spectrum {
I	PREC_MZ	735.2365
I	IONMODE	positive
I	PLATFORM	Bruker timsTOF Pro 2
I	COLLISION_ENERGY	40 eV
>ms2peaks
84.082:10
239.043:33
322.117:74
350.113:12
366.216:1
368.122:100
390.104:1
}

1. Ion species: [2M+H]+
2. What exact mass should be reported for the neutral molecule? 367.1144
3. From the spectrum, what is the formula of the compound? C17H16F3N3O3
4. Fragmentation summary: 368.122 C17H17F3N3O3+, 322.117 C16H15F3N3O+, 239.043 C11H6F3N2O+
5. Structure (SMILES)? O=C(O)C1CCCCN1C(=O)c1cccc(-n2ccc(C(F)(F)F)n2)c1
